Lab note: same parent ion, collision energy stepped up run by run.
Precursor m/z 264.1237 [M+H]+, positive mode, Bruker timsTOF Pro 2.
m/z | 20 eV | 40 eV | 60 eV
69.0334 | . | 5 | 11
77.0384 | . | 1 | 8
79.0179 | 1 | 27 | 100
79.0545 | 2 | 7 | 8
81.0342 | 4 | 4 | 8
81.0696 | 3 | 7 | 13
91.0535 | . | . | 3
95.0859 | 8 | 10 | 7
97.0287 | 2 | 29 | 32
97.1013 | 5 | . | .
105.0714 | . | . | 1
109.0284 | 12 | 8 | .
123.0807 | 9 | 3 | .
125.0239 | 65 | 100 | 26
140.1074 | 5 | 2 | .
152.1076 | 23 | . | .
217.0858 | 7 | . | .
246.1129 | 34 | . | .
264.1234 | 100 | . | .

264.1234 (C14H18NO4+) dominates at low energy and 79.0179 (C5H3O+) at high energy.
Question: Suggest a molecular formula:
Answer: C14H17NO4
Question: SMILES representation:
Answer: c1cc(CNC(=O)CC2CC=CCC2)oc1C(=O)O
